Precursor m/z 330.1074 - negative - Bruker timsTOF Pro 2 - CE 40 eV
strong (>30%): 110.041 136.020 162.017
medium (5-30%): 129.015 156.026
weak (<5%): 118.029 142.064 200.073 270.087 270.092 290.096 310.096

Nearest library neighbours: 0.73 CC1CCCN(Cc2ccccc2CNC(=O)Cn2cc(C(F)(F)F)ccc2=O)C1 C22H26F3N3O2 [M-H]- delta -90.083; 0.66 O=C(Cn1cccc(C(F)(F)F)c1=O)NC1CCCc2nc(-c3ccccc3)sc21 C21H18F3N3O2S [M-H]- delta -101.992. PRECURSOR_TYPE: [M-H]-. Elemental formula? C14H16F3N3O3. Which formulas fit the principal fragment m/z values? 290.096 C14H13FN3O3-, 270.087 C12H11F3N3O-, 162.017 C6H3F3NO-. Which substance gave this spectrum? 1-{2-[2-oxo-5-(trifluoromethyl)-1,2-dihydropyridin-1-yl]acetyl}piperidine-3-carboxamide. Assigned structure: NC(=O)C1CCCN(C(=O)Cn2cc(C(F)(F)F)ccc2=O)C1.
